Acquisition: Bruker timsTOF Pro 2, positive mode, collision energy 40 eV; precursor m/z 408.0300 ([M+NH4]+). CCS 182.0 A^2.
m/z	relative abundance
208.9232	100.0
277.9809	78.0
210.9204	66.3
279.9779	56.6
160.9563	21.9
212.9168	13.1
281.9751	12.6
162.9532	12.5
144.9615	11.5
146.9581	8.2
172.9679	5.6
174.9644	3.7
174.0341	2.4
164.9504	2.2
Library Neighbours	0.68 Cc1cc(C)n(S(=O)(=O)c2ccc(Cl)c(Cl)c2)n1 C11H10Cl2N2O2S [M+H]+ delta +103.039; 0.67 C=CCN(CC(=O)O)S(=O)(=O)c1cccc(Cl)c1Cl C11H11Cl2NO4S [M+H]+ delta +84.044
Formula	C13H12Cl2N4O4S
Groups	amide; sulfonamide; benzene ring; pyrrolidine; aryl chloride
Smiles	NC(=O)c1noc(C2CCCN2S(=O)(=O)c2c(Cl)cccc2Cl)n1
